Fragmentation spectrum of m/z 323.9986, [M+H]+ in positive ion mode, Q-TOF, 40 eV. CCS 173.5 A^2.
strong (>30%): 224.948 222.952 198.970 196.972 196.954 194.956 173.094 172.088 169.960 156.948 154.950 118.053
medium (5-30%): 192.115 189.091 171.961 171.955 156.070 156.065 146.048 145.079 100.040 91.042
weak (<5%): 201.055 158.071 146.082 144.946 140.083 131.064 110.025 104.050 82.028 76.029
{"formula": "C12H10BrN3O3", "smiles": "CC1OC(=O)NC1c1nc(-c2ccc(Br)cc2)no1", "name": "4-[3-(4-bromophenyl)-1,2,4-oxadiazol-5-yl]-5-methyl-1,3-oxazolidin-2-one"}
